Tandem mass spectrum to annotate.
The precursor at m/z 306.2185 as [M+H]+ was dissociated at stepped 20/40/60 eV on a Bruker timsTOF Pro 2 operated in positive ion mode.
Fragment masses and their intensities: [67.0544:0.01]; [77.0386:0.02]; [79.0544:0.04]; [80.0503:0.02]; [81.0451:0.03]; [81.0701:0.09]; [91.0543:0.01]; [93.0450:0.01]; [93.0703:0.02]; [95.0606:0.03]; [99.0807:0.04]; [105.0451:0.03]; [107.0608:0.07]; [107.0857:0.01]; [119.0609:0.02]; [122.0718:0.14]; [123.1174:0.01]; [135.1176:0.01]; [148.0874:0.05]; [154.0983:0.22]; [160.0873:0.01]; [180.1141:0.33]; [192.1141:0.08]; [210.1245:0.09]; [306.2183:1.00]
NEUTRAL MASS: 305.2103
PRECURSOR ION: C17H28N3O2+
FRAGMENTS: 180.1141 C9H14N3O+; 154.0983 C7H12N3O+; 122.0718 C6H8N3+
FORMULA: C17H27N3O2
RDBE: 6
GROUPS: methoxy; aniline nitrogen; pyrimidine
SMILES: COCc1nc(C)cc(NC2CCOC3(CCCCC3)C2)n1
